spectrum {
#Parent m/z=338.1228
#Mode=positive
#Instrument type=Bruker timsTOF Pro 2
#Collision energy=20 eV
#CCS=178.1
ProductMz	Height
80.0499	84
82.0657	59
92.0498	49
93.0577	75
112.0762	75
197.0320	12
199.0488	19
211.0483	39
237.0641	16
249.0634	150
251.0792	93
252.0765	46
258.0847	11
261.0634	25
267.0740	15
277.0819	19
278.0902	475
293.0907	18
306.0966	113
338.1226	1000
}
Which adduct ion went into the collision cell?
[M+H]+
Monoisotopic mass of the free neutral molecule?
337.1150
What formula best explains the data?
C15H14F3N5O
Elemental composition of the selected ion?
C15H15F3N5O+
Can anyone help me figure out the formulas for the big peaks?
306.0966 C14H11F3N5+, 251.0792 C13H10F3N2+, 249.0634 C13H8F3N2+
2D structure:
C1C(c2c[nH]nn2)C(OC)CN1c1ccc(C#N)c(C(F)(F)F)c1
